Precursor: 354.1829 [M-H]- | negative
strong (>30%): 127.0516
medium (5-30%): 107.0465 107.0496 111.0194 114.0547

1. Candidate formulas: C11H27FN7O3P (+1.3 ppm), C20H25N3O3 (+1.6 ppm), C10H23F6N7 (-4.9 ppm), C16H21N9O (+9.2 ppm), C17H35Cl2NS (+9.7 ppm); 45 CHNOPSFCl formulas within 10 ppm
2. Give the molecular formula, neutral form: C20H25N3O3
3. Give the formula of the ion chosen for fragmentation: C20H24N3O3-
4. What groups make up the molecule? amide, imide, urea, benzene ring
5. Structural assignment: CC1(C)NC(=O)N(CCCC(=O)N2CC=C(c3ccccc3)CC2)C1=O
6. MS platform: Bruker timsTOF Pro 2
7. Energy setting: 60 eV
8. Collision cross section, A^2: 189.8
